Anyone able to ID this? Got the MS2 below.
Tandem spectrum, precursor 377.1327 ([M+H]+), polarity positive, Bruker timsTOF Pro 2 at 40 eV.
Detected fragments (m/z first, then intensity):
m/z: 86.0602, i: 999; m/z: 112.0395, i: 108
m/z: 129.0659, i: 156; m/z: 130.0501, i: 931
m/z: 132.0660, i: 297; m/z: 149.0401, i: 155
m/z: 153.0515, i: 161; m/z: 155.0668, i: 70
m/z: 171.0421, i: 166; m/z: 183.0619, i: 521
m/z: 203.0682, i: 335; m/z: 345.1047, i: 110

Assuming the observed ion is [M+H]+, M is 377.1327 - 1.0073 = 376.1254 Da.
formula_candidates=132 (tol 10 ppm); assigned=C16H19F3N2O5; error=+2.2 ppm; rdbe=7
What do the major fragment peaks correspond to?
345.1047 C15H16F3N2O4+, loss of methanol (CH4O)
203.0682 C10H10F3O+, loss of C6H10N2O4
183.0619 C10H9F2O+, loss of C6H11FN2O4
171.0421 C9H6F3+, loss of C7H14N2O5
153.0515 C9H7F2+, loss of C7H13FN2O5
132.0660 C5H10NO3+, loss of C11H10F3NO2
130.0501 C5H8NO3+, loss of C11H12F3NO2
129.0659 C5H9N2O2+, loss of C11H11F3O3
86.0602 C4H8NO+, loss of C12H12F3NO4
Candidate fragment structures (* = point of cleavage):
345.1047 *CC(NC(=O)N1CCOC(C(=O)O)C1)c1cccc(C(F)(F)F)c1
203.0682 *C(COC)c1cccc(C(F)(F)F)c1
171.0421 *CC(*)c1cccc(C(F)(F)F)c1
132.0660 *N1CCOC(C(=O)O)C1
Result: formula C16H19F3N2O5, SMILES COCC(NC(=O)N1CCOC(C(=O)O)C1)c1cccc(C(F)(F)F)c1
